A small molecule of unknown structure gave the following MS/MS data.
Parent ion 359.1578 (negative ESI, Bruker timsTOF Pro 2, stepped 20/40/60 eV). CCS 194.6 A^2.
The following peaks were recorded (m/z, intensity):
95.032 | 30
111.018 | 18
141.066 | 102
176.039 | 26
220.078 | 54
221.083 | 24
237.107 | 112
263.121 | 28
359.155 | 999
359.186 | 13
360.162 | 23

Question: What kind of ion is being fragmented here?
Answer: [M-H]-
Question: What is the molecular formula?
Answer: C20H22F2N2O2
Question: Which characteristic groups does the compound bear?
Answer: amide; benzene ring; aryl fluoride
Question: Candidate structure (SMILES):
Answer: CC(C)C(NC(=O)c1ccc(F)cc1)C(=O)NCCc1ccc(F)cc1
Question: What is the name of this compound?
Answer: N-[2-(4-fluorophenyl)ethyl]-2-[(4-fluorophenyl)formamido]-3-methylbutanamide
